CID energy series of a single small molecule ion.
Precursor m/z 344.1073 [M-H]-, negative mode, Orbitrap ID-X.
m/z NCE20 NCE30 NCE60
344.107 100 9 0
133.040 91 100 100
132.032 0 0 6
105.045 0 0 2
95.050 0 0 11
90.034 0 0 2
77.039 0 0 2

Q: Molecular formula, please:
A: C17H19N3O3S
Q: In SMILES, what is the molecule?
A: C(CNS(=O)(=O)c1ccc(C)c(C)c1)n1cc(-c2ccco2)cn1
